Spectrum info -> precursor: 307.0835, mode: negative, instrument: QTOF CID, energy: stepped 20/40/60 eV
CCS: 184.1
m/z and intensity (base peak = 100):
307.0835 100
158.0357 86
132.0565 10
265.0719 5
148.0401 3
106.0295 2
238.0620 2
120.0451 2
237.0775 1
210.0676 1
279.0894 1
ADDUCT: [M-H]-
NEUTRAL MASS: 308.0909
PRECURSOR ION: C16H11N4O3-
FRAGMENTS: 265.0719 C14H9N4O2-; 158.0357 C8H4N3O-; 148.0401 C8H6NO2-; 132.0565 C7H6N3-
FORMULA: C16H12N4O3
RDBE: 13
GROUPS: amide; lactam; benzene ring; imidazole
SMILES: O=C1COc2cc(C(=O)Nc3nc4ccccc4[nH]3)ccc2N1
